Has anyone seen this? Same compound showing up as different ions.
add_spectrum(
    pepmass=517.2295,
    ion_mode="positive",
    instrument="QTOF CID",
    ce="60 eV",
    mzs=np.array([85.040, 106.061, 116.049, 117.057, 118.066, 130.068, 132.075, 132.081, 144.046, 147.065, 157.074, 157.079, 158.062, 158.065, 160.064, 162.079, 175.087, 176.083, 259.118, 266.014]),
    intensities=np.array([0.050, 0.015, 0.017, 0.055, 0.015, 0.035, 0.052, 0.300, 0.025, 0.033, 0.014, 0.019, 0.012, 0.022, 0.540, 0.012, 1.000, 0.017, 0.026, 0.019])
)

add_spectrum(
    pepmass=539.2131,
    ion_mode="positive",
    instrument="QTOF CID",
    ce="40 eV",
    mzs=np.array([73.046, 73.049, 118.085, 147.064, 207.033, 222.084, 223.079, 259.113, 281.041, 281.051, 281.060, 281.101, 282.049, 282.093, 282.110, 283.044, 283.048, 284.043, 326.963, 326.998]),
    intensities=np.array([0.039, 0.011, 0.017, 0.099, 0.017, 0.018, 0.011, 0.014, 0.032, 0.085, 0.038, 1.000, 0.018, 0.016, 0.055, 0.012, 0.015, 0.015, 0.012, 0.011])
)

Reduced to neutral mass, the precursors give 258.1111 from 517.2295 as [2M+H]+, 258.1119 from 539.2131 as [2M+Na]+.
Question: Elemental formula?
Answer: C13H14N4O2
Question: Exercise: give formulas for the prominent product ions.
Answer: from the [2M+H]+ precursor, 175.087 C10H11N2O+, 132.081 C9H10N+, 117.057 C8H7N+, 85.040 C3H5N2O+
Question: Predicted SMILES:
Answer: Cc1noc(CNc2cccc3c2CCNC3=O)n1
